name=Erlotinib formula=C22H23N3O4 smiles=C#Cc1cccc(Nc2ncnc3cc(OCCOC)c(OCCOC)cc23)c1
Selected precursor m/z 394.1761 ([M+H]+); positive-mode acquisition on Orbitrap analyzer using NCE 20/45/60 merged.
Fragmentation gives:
394.1758 69 C22H24N3O4+
336.1338 12 C19H18N3O3+
304.1077 8 C18H14N3O2+
292.1078 3 C17H14N3O2+
278.0921 100 C16H12N3O2+
277.0844 4
276.0766 11 C16H10N3O2+
260.0814 2 C16H10N3O+
250.0971 6 C15H12N3O+
248.0815 2 C15H10N3O+
206.0599 2
161.0344 3
118.0648 2 C8H8N+
59.0489 5 C3H7O+
